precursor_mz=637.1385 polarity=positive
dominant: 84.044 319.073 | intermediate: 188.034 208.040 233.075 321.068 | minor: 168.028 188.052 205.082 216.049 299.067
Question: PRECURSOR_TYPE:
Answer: [2M+H]+
Question: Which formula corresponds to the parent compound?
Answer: C13H13F3N2O2S
Question: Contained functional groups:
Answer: amide; lactam; thioether; benzene ring; trifluoromethyl
Question: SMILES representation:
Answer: Cc1ccc(NC(=O)C2CCC(=O)N2)c(SC(F)(F)F)c1
Question: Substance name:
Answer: N-{4-methyl-2-[(trifluoromethyl)sulfanyl]phenyl}-5-oxopyrrolidine-2-carboxamide
Question: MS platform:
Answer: Bruker timsTOF Pro 2
Question: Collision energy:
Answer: stepped 20/40/60 eV
Question: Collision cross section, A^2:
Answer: 225.8
